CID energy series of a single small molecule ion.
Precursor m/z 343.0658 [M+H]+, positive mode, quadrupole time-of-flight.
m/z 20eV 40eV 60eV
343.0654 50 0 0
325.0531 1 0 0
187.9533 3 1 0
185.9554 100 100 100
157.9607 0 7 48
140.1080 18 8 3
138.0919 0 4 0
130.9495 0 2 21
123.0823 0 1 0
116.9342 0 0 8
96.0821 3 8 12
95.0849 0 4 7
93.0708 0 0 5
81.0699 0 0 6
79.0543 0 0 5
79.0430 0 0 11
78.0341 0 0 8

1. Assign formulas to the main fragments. 185.9554 C6H5BrNO+; 157.9607 C5H5BrN+; 140.1080 C8H14NO+; 96.0821 C6H10N+; 79.0430 C5H5N+
2. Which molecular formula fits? C14H19BrN2O3
3. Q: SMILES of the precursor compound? Cn1cc(Br)cc1C(=O)N1CCCC(CCC(=O)O)C1
4. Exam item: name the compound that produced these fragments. 3-[1-(4-bromo-1-methyl-1H-pyrrole-2-carbonyl)piperidin-3-yl]propanoic acid
